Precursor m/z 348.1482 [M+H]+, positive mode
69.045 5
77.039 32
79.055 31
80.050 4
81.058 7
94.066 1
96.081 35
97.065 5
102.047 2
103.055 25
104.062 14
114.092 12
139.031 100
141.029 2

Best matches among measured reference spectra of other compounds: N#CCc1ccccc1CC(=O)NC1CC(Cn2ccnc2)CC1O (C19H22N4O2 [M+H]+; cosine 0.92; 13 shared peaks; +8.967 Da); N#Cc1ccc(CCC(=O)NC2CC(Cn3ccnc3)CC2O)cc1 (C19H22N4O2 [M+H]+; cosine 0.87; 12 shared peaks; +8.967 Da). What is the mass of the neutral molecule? 347.1401. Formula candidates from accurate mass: C18H22ClN3O2 (+2.5 ppm), C11H24F2N3O5P (-3.6 ppm), C12H21N5O7 (-9.1 ppm); 65 CHNOPSFCl formulas within 10 ppm. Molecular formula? C18H22ClN3O2. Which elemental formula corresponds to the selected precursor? C18H23ClN3O2+. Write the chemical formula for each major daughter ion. 139.031 C8H8Cl+; 103.055 C8H7+; 96.081 C6H10N+; 79.055 C6H7+; 77.039 C6H5+. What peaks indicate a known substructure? 77.039 = phenyl. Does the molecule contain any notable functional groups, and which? amide; alcohol; benzene ring; pyrazole; aryl chloride. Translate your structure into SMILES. Cc1ccc(CC(=O)NC2CC(Cn3cccn3)CC2O)c(Cl)c1. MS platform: Bruker timsTOF Pro 2. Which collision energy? 60 eV. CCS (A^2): 180.8.
